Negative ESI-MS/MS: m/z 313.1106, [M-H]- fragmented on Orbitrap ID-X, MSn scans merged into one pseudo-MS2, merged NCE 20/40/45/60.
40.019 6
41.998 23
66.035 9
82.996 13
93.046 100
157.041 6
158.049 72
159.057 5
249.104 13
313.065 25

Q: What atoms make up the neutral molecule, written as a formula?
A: C16H15FN4O2
Q: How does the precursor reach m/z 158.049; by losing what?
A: C7H8FN2O
Q: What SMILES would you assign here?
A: O=C(Nc1ccccn1)NC1CC(=O)N(c2ccc(F)cc2)C1
